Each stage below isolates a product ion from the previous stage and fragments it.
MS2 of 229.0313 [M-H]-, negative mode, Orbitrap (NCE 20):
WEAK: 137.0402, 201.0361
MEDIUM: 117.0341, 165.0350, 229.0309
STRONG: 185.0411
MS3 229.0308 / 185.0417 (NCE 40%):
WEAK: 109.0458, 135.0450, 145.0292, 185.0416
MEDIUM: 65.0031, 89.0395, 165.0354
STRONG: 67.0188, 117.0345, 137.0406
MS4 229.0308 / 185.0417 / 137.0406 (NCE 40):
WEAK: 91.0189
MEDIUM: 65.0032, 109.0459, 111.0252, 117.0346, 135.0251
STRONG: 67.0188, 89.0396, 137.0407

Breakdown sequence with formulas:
C10H7F2O4-, minus CO2 gives C9H7F2O2-, minus CHFO gives C8H6FO-
FORMULA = C10H8F2O4
SMILES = O=C(O)C1Cc2ccc(OC(F)F)cc2O1
